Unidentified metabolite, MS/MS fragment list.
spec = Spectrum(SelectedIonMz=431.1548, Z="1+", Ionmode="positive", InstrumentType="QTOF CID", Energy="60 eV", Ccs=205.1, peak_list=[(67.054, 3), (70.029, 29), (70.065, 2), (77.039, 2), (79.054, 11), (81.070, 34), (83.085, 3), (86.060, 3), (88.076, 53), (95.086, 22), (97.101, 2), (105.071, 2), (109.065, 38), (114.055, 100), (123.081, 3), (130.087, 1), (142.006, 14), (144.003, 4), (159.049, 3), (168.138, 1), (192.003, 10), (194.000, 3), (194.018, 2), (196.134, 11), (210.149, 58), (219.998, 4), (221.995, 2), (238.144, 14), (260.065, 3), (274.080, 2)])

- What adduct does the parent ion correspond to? [M+H]+
- State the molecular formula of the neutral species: C20H25ClF2N2O4
- Output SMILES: O=C(CC1(CC(=O)N2CCOCC2)CCCC1)Nc1ccc(OC(F)F)c(Cl)c1
